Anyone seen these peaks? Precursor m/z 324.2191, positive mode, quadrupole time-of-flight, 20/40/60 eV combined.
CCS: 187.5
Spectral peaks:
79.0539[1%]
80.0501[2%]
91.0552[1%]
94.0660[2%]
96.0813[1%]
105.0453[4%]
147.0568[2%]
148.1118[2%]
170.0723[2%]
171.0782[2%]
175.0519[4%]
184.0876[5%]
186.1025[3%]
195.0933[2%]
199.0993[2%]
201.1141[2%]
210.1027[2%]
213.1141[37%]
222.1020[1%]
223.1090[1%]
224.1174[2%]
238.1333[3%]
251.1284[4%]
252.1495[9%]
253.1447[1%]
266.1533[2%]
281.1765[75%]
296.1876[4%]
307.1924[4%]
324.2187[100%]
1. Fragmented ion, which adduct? [M+H]+
2. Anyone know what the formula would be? C19H25N5
3. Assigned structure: CCc1cc(N2CCC3(CCC3N)CC2)nc(-c2ccncc2)n1
4. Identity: 7-[6-ethyl-2-(pyridin-4-yl)pyrimidin-4-yl]-7-azaspiro[3.5]nonan-1-amine
